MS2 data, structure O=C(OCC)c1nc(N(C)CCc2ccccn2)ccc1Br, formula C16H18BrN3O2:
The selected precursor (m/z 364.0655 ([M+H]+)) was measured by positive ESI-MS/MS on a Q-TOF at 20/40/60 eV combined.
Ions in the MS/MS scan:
mz: 78.0344, 106.0657, 143.9447, 184.9712, 210.1031, 212.9663, 242.9767, 259.0081, 271.0081, 364.0660
norm. int.: 77, 999, 43, 204, 69, 135, 62, 288, 64, 155
ann: C5H4N+, C7H8N+, -, C6H6BrN2+, C13H12N3+, C7H6BrN2O+, C8H8BrN2O2+, C9H12BrN2O2+, C10H12BrN2O2+, C16H19BrN3O2+
